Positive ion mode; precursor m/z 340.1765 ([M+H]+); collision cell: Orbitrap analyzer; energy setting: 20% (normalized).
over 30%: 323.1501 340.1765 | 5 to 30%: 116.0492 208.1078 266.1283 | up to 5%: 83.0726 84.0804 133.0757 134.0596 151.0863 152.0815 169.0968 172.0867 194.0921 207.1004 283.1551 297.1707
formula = C18H21N5O2
smiles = Cn1c(=O)cc(N2CCCC(N)C2)n(Cc2ccccc2C#N)c1=O
name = Alogliptin
